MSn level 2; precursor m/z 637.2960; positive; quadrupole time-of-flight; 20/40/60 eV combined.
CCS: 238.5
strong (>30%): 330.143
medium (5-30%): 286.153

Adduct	[2M+Na]+
Formula	C15H21N3O4
Precursor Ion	C30H42N6NaO8+
Smiles	O=C(C1OCC2CCCC21)N1CCC(c2n[nH]c(=O)o2)CC1
